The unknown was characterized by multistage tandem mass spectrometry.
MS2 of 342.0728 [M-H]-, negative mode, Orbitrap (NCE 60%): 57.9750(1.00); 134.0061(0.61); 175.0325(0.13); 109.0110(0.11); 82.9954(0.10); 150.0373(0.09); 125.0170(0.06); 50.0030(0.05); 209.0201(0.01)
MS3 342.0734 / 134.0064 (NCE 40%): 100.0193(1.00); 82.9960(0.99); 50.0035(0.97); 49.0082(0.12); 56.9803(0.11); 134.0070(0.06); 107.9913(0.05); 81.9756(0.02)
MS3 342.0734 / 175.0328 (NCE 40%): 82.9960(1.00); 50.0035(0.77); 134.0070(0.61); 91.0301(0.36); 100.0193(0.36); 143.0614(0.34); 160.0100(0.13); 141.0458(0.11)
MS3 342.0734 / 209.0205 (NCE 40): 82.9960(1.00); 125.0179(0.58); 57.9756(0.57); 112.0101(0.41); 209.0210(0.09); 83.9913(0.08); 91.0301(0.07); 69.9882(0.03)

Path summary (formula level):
C17H16N3OS2-, minus C8H9NOS gives C9H7N2S-
C17H16N3OS2-, minus C8H7NO gives C9H9N2S2-
1. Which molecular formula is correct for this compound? C17H17N3OS2
2. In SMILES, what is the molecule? CC1=C(C(=O)Nc2ccccc2C)C(c2cccs2)NC(=S)N1
